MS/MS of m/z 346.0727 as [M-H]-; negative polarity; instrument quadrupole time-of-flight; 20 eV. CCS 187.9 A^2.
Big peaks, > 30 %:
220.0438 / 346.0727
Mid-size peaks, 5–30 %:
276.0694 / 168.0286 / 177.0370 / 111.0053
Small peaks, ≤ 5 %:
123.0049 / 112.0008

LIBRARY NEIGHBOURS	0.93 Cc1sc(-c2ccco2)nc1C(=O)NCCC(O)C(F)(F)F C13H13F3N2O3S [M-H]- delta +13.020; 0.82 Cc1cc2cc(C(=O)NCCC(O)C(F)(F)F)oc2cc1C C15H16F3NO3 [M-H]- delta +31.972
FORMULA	C15H16F3NO3S
SMILES	COc1ccc2sc(C(=O)NCCC(O)C(F)(F)F)c(C)c2c1
